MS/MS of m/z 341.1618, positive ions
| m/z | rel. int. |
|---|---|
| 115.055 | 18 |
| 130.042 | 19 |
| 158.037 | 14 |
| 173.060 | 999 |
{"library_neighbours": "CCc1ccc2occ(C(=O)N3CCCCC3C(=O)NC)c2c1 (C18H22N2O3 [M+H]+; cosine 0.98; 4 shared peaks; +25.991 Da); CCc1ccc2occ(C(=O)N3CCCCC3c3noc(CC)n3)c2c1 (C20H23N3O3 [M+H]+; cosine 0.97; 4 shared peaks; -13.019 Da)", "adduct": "[M+H]+", "neutral_mass": "340.1535", "candidate_formulas": "C18H20N4O3 (+2.9 ppm), C10H24N6O5S (+4.8 ppm), C17H24O7 (+6.8 ppm); 48 CHNOPSFCl formulas within 10 ppm", "formula": "C18H20N4O3", "fragments": "173.060 C11H9O2+", "smiles": "CCc1ccc2occ(C(=O)N3CCC(n4cn[nH]c4=O)CC3)c2c1", "name": "4-[1-(5-ethyl-1-benzofuran-3-carbonyl)piperidin-4-yl]-4,5-dihydro-1H-1,2,4-triazol-5-one", "instrument": "Bruker timsTOF Pro 2", "collision_energy": "40 eV", "ccs": "181.9"}
